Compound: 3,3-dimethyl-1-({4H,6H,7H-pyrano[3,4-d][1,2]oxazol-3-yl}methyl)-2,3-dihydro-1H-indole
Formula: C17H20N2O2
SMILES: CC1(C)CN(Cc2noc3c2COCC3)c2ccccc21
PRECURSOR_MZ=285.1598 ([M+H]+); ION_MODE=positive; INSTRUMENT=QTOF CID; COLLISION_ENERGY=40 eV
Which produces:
**s, >30%** 160.1127 [C11H14N+]
**m, 5-30%** 118.0655 [C8H8N+], 130.0655 [C9H8N+], 131.0725 [C9H9N+], 132.0811 [C9H10N+], 144.0811 [C10H10N+], 145.0886 [C10H11N+]
**w, <5%** 117.0576 [C8H7N+], 147.1045 [C10H13N+]
CCS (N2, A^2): 170.2
